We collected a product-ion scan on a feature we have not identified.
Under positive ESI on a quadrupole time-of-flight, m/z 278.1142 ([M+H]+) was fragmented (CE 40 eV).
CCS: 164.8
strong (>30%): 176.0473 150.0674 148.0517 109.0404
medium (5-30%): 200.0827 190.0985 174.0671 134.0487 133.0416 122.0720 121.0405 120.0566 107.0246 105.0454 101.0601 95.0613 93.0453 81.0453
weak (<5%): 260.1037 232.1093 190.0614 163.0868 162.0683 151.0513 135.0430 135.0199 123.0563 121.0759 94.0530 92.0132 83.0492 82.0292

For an [M+H]+ ion, the uncharged species has mass 278.1142 - 1.0073 = 277.1069 Da.
Q: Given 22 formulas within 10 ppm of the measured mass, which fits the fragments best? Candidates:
C10H16FN3O5 -1.7 ppm, 39%
C13H15N3O4 +2.4 ppm, 98%
C11H17F2N3OS +3.2 ppm, 69%
C11H12FN7O -6.5 ppm, 87%
C13H16ClN5 -9.0 ppm, 85%
Only C13H15N3O4 explains m/z 162.0683, assigning it to C8H8N3O+; C11H12FN7O does not.
Final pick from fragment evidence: C13H15N3O4, at +2.4 ppm, RDBE 8.
Main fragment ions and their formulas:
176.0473 C8H6N3O2+, loss of C5H10O2
150.0674 C7H8N3O+, loss of C6H8O3
148.0517 C7H6N3O+, loss of C6H10O3
122.0720 C6H8N3+, loss of C7H8O4
121.0405 C6H5N2O+, loss of C7H11NO3
For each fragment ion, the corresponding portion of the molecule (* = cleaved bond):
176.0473 *C(=O)Nc1cnc2onc(C)c2c1
150.0674 *Nc1cnc2onc(C)c2c1
148.0517 *Nc1cnc2onc(C)c2c1
121.0405 *c1cnc2onc(*)c2c1
Final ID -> Cc1noc2ncc(NC(=O)CC(C)CC(=O)O)cc12 | C13H15N3O4
